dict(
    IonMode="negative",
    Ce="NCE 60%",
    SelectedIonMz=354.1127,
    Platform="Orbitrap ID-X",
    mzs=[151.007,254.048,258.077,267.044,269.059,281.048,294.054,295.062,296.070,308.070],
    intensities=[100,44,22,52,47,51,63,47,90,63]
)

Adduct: [M-H]-
Formula: C18H18ClN5O
Smiles: OCCCNc1cc(-c2ccnc(Nc3cccc(Cl)c3)n2)ccn1
